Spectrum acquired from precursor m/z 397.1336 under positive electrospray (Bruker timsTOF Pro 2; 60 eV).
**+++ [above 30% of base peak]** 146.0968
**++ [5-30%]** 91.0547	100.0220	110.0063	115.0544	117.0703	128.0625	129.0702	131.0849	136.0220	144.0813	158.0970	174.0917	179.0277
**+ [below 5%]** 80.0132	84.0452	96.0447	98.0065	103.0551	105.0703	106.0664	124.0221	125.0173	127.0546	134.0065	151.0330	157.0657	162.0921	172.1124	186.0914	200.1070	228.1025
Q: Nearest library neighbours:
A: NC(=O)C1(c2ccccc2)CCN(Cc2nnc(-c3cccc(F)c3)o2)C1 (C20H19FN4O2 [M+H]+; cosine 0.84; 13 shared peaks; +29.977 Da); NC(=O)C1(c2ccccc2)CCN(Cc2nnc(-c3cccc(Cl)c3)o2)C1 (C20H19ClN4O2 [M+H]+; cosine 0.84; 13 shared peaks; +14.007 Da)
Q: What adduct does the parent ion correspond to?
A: [M+H]+
Q: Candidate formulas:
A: C16H23ClF2N2O5 (-0.1 ppm), C20H20N4O3S (+1.8 ppm), C10H23F3N6O3S2 (+9.6 ppm); 167 CHNOPSFCl formulas within 10 ppm
Q: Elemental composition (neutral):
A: C20H20N4O3S
Q: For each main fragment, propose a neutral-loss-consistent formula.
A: 146.0968 C10H12N+; 144.0813 C10H10N+; 129.0702 C10H9+
Q: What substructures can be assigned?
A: amide, benzene ring, pyrrolidine, thiophene
Q: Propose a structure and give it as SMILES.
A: NC(=O)C1(c2ccccc2)CCN(C(=O)CCc2nc(-c3cccs3)no2)C1
